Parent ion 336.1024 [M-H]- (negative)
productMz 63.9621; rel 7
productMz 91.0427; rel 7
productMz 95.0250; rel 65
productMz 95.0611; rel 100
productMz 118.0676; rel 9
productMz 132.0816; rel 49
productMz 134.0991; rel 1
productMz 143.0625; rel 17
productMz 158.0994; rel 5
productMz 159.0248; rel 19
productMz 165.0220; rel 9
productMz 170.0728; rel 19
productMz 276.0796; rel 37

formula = C15H19N3O4S
fragments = 276.0796 C13H14N3O2S-, 132.0816 C9H10N-, 118.0676 C8H8N-, 95.0611 C5H7N2-, 91.0427 C6H5N-, 63.9621 O2S-
neutral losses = C2H4O2 (acetic acid) to 276.0796
smiles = Cc1nc(S(=O)(=O)Nc2ccc(C(C)CC(=O)O)cc2)cn1C
instrument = Bruker timsTOF Pro 2
collision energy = 60 eV
ccs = 180.0
